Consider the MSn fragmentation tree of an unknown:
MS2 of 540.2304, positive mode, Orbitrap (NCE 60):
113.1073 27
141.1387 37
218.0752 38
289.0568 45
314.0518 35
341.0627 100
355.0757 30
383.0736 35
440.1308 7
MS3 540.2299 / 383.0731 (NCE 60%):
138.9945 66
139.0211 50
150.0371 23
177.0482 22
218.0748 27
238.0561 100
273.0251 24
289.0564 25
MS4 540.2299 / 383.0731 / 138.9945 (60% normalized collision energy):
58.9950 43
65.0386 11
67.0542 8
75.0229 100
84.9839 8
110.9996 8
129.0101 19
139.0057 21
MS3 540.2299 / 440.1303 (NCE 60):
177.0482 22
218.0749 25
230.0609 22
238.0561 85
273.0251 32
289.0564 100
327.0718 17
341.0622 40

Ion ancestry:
C27H35ClN7OS+, minus C8H19N3 gives C19H16ClN4OS+
C27H35ClN7OS+, minus C5H12N2 gives C22H23ClN5OS+
1. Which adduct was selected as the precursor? [M+H]+
2. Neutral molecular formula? C27H34ClN7OS
3. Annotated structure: c1(Cl)ccc(C2=NC(CC(=O)NCCCN3CCN(C)CC3)c3nnc(C)n3-c3sc(C)c(C)c32)cc1
4. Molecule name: JQ-35, (S)-
